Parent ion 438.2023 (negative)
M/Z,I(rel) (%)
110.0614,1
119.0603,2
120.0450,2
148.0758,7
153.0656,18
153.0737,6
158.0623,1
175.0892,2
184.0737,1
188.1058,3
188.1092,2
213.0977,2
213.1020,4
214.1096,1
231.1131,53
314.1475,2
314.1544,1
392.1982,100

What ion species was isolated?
[M+HCOO]-
Molecular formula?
C23H27N3O3
Substructures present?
amide, benzene ring, piperidine
Q: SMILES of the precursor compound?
CCNC(=O)c1ccc(CNC(=O)C2CCCCN2C(=O)c2ccccc2)cc1
What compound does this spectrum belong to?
1-benzoyl-N-{[4-(ethylcarbamoyl)phenyl]methyl}piperidine-2-carboxamide
Instrument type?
Bruker timsTOF Pro 2
Collision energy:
stepped 20/40/60 eV
CCS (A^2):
286.1
